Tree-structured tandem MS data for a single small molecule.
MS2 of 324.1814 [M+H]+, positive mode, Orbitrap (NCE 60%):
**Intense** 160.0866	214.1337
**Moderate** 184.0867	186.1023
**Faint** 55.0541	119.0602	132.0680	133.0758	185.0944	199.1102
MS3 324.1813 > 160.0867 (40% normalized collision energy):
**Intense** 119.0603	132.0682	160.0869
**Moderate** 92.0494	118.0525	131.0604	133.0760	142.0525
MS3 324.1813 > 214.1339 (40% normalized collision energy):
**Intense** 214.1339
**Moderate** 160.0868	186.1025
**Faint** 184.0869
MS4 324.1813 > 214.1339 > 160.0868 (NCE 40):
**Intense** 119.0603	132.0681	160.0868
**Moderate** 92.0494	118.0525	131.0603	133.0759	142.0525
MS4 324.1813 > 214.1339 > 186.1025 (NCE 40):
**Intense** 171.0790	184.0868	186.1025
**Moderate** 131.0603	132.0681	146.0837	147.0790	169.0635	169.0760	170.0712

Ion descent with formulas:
C18H22N5O+ -(C9H12N2O)-> C9H10N3+
C18H22N5O+ -(C5H6N2O)-> C13H16N3+ -(C4H6)-> C9H10N3+
C18H22N5O+ -(C5H6N2O)-> C13H16N3+ -(C2H4)-> C11H12N3+
Based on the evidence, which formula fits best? C18H21N5O. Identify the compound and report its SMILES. Cc1ccc(OCC2CCN(c3nc4ccccc4n3C)C2)nn1.
